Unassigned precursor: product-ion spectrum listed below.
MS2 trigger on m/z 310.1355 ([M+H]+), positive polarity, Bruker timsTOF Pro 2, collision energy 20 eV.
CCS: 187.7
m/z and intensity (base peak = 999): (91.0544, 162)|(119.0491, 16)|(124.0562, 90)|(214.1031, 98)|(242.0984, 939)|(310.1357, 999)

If [M+H]+ is correct, the neutral compound is 310.1355 - 1.0073 = 309.1282 Da.
formula_candidates=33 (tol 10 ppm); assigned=C18H16FN3O; error=+1.6 ppm; rdbe=12
Peak-by-peak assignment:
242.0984 C15H13FNO+, loss of C3H4N2
214.1031 C14H13FN+, loss of C4H4N2O
124.0562 C7H7FN+, loss of C11H10N2O
91.0544 C7H7+, loss of C11H10FN3O; benzyl/tropylium
It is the C18H16FN3O compound drawn as O=C(NCc1ccc(F)cc1)c1ccc(Cn2ccnc2)cc1.
